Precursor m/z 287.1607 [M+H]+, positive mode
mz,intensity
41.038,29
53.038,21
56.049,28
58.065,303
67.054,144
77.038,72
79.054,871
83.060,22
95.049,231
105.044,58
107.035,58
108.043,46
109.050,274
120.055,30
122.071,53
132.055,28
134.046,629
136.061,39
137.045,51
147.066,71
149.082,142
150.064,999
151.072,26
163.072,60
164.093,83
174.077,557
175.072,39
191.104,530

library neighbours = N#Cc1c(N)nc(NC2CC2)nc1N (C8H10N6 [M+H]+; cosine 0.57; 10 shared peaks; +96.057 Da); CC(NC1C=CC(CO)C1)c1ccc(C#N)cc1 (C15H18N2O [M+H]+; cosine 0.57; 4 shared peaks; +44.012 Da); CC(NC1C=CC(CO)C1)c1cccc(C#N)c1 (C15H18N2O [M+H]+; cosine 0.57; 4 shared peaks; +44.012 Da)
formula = C14H18N6O
precursor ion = C14H19N6O+
fragments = 191.104 C8H11N6+; 174.077 C8H8N5+; 150.064 C5H6N6+; 134.046 C5H4N5+; 79.054 C6H7+
smiles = Nc1nc(NC2CC2)c2ncn(C3C=CC(CO)C3)c2n1
name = abacavir
instrument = Orbitrap ID-X
collision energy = NCE 60%
